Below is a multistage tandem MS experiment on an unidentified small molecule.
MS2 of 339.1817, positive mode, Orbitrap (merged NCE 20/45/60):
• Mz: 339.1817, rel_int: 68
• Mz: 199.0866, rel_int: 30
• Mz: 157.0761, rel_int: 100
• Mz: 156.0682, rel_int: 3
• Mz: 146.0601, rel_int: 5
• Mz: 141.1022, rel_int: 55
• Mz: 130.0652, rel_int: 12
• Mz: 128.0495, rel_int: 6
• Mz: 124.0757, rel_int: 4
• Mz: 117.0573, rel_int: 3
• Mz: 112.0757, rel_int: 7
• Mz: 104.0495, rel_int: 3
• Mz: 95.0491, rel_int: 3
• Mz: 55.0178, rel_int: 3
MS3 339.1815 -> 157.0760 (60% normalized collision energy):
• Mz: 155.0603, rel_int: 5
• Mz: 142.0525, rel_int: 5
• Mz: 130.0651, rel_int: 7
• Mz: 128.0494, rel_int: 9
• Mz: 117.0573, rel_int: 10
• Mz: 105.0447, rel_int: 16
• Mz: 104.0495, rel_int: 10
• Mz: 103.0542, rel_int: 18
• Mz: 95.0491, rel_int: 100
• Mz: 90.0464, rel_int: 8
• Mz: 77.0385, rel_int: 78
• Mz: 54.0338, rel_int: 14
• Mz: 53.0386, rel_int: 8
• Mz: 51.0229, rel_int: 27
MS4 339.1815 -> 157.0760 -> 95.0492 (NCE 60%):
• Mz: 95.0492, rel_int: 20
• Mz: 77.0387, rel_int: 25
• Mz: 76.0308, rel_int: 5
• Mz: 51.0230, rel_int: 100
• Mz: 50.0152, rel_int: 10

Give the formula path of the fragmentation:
C19H23N4O2+ -(C9H14N2O2)-> C10H9N2+
Precursor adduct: [M+H]+
Neutral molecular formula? C19H22N4O2
Structure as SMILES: O=C1CC2(CCN(C(=O)CCc3cnn(-c4ccccc4)c3)C2)CN1
